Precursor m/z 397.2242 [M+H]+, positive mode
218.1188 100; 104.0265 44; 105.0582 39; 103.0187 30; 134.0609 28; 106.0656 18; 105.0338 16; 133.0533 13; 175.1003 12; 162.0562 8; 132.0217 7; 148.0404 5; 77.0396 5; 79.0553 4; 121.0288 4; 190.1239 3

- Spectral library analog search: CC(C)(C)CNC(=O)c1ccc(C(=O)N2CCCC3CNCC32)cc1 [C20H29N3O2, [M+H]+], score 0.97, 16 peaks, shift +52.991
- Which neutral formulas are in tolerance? C22H28N4O3 (+2.0 ppm), C12H26F2N10O3 (+3.0 ppm), C14H32N6O5S (+3.6 ppm), C12H32N10OS2 (-8.3 ppm), C14H29FN6O6 (+9.2 ppm); 63 CHNOPSFCl formulas within 10 ppm
- Elemental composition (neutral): C22H28N4O3
- Do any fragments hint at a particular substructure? 105.0338 = benzoyl; 77.0396 = phenyl
- Putative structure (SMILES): Cc1nnc(C23CCC2CCN3C(=O)c2ccc(C(=O)NCC(C)(C)C)cc2)o1
- Which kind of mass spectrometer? Bruker timsTOF Pro 2
- Which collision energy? 60 eV
- Collision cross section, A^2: 202.4
